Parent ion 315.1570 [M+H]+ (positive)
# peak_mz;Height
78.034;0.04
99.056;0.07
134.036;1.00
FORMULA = C15H18N6O2
PRECURSOR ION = C15H19N6O2+
FRAGMENTS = 134.036 C6H4N3O+, 99.056 C4H7N2O+, 78.034 C5H4N+
SMILES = n1(C)ncc(C(=O)NC2CCCC2Oc2cnn(C)c2)c1C#N
INSTRUMENT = Bruker timsTOF Pro 2
COLLISION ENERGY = 60 eV
CCS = 170.8
